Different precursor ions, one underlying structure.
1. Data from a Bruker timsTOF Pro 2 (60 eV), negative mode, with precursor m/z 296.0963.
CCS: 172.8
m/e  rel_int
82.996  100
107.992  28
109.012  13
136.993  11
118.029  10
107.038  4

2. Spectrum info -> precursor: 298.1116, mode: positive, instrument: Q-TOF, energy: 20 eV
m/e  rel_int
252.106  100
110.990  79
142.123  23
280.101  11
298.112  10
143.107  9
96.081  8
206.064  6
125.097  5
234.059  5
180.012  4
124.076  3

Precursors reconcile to 297.1036 from 296.0963 as [M-H]-, 297.1043 from 298.1116 as [M+H]+.
Predicted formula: C14H19NO4S. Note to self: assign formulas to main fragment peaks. from the [M-H]- precursor, 107.992 C5H2NS-, 107.038 C6H5NO-, 82.996 C4H3S-. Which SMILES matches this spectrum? CCOC1CC(NC(=O)c2ccsc2)(C(=O)O)C1(C)C. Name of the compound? 3-ethoxy-2,2-dimethyl-1-(thiophene-3-amido)cyclobutane-1-carboxylic acid.
